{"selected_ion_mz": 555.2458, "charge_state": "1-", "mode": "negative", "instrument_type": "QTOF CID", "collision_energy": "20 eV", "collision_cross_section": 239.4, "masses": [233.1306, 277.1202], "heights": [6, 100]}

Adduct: [2M-H]-
Formula: C14H18N2O4
Fragments: 277.1202 C14H17N2O4-; 233.1306 C13H17N2O2-
Groups: carboxylic acid, amide, pyridine
Smiles: CC1(C)CC(NC(=O)c2cccc(C(=O)O)n2)CCO1
